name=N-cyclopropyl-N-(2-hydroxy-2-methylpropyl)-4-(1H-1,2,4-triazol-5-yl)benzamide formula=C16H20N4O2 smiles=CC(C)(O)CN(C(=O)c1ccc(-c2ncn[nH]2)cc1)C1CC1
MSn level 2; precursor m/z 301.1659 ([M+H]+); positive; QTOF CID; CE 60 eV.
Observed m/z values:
TALL, > 30 %:
90.0343,117.0451,144.0563
MEDIUM, 5–30 %:
89.0390,102.0343
SHORT, ≤ 5 %:
116.0514,172.0515
